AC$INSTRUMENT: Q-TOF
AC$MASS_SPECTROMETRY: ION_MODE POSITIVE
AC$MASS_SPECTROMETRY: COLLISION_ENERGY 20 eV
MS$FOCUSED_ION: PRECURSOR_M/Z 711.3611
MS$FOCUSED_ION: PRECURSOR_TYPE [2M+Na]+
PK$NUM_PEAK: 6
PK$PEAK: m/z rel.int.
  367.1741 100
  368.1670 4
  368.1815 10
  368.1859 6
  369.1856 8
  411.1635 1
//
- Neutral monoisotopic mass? 344.1848
- Empirical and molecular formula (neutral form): C18H24N4O3
